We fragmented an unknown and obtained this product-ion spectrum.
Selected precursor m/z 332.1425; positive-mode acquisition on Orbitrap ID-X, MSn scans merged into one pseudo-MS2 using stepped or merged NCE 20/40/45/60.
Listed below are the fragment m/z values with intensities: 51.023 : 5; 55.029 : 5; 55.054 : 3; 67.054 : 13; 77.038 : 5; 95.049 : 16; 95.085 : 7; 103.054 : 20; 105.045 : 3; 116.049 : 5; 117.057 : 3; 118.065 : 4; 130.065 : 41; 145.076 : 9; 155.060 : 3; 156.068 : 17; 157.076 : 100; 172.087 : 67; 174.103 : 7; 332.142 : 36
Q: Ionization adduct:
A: [M+H]+
Q: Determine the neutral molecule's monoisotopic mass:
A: 331.1354
Q: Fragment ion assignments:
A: 172.087 C10H10N3+, 157.076 C10H9N2+, 156.068 C10H8N2+, 145.076 C9H9N2+, 67.054 C5H7+
Q: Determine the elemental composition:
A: C17H21N3O2S
Q: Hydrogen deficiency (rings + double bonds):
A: 9
Q: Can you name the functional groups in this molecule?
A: sulfonamide, benzene ring, imidazole
Q: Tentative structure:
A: O=S(=O)(CC1CC2(CC2)C1)NCc1ccccc1-n1ccnc1
